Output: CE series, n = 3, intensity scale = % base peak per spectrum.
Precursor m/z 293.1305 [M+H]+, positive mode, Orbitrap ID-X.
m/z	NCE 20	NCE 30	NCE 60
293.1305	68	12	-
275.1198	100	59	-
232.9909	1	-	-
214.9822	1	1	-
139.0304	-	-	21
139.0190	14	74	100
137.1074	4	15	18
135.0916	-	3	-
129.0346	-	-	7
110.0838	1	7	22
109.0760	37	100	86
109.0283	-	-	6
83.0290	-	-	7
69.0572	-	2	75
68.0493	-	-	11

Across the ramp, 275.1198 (C15H16FN2O2+) is the base peak at the low end and 139.0190 (C7H4FO2+) at the high end.
Formula	C15H17FN2O3
Class	Benzenoids > Benzene and substituted derivatives > Benzoic acids and derivatives
Name	Acoramidis
Smiles	Cc1n[nH]c(C)c1CCCOc1cc(C(=O)O)ccc1F
